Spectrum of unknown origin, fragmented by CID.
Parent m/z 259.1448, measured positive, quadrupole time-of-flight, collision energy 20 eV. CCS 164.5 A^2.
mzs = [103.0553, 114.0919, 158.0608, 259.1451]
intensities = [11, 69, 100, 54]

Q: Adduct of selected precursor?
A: [M+H]+
Q: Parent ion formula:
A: C15H19N2O2+
Q: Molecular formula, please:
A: C15H18N2O2
Q: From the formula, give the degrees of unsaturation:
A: 8
Q: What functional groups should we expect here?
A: alcohol, tertiary amine, benzene ring, piperidine
Q: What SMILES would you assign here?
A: c1(CN2CCC(O)CC2)ncc(-c2ccccc2)o1
